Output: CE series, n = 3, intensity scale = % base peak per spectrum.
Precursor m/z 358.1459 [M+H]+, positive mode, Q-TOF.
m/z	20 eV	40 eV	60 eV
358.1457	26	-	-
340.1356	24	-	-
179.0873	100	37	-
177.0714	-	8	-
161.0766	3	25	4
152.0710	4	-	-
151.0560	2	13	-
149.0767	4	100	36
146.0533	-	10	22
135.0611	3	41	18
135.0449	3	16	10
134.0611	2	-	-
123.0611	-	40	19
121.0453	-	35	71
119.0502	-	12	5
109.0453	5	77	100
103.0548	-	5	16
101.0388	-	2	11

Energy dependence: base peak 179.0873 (C11H12FO+) at low CE -> 109.0453 (C7H6F+) at high CE.
FRAGMENTS	340.1356 C20H19FNO3+; 179.0873 C11H12FO+; 161.0766 C11H10F+; 151.0560 C9H8FO+; 149.0767 C10H10F+; 146.0533 C10H7F+; 135.0611 C9H8F+; 123.0611 C8H8F+
FORMULA	C20H20FNO4
SMILES	O=C(O)c1cccc(CNC(=O)C2(c3ccc(F)cc3)CCOCC2)c1
